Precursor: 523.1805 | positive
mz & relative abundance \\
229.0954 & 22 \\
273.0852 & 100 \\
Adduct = [2M+Na]+
Formula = C12H14N2O4
Fragments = 273.0852 C12H14N2NaO4+; 229.0954 C11H14N2NaO2+
Smiles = O=C(NCC1CCCO1)c1ccnc(C(=O)O)c1
Instrument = Bruker timsTOF Pro 2
Collision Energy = stepped 20/40/60 eV
Ccs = 203.3
